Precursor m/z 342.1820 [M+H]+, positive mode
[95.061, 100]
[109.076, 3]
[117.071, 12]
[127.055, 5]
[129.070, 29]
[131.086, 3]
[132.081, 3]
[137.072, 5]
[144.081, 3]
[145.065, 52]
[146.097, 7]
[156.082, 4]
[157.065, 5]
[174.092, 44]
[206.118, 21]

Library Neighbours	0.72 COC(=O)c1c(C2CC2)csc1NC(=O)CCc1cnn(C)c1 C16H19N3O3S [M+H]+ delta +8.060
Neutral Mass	341.1739
Formula	C19H23N3O3
Rdbe	10
Groups	ester; amide; methoxy; benzene ring; pyrrolidine; pyrazole
Smiles	COC(=O)C1CN(C(=O)CCc2cnn(C)c2)CC1c1ccccc1
Instrument	Bruker timsTOF Pro 2
Collision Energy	40 eV
Ccs	185.8
